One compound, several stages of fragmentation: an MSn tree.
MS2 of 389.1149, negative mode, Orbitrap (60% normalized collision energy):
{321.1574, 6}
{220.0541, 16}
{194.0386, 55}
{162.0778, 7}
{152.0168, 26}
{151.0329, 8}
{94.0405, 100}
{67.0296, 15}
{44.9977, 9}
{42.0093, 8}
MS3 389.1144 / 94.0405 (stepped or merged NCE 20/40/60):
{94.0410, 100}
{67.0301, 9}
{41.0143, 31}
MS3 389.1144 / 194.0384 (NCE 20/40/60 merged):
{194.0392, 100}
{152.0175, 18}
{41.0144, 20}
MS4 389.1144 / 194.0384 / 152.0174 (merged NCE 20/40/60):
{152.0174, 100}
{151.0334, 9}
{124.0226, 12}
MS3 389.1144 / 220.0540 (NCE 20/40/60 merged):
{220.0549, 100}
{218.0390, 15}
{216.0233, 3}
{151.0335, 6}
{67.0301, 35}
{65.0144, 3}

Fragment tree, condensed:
C15H17N8O3S-, minus C11H13N5O3S gives C4H4N3-
Adduct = [M+HCOO]-
Formula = C14H16N8OS
Smiles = c1cnc(NCCNC(=O)c2c(-n3cnnn3)sc(C)c2C)nc1
